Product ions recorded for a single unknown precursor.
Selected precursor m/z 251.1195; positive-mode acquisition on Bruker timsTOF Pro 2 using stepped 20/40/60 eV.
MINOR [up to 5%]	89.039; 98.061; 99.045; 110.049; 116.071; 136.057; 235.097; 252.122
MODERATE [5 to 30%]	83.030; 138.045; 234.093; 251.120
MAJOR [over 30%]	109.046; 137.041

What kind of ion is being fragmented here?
[M+H]+
Computed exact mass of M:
250.1118
Precursor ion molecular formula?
C13H16FN2O2+
What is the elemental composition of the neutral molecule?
C13H15FN2O2
Degree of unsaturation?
7
Proposed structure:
Cc1cc(C(=O)NC2CCC(=O)NC2)ccc1F
